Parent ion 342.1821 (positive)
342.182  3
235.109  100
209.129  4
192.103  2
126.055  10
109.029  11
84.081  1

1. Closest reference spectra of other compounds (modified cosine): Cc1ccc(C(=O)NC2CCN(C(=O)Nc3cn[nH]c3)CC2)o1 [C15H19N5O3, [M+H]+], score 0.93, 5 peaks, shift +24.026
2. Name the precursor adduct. [M+H]+
3. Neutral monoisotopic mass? 341.1739
4. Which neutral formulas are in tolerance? C19H23N3O3 (+2.6 ppm), C19H23F4N (-5.4 ppm), C12H28N3O6P (+9.5 ppm); 41 CHNOPSFCl formulas within 10 ppm
5. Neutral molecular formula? C19H23N3O3
6. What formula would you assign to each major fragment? 235.109 C12H15N2O3+; 209.129 C11H17N2O2+; 126.055 C6H8NO2+; 109.029 C6H5O2+
7. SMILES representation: Cc1ccc(NC(=O)N2CCC(NC(=O)c3ccc(C)o3)CC2)cc1
8. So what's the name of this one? 4-(5-methylfuran-2-amido)-N-(4-methylphenyl)piperidine-1-carboxamide
9. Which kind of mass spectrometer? Bruker timsTOF Pro 2
10. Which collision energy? 20 eV
11. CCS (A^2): 186.9
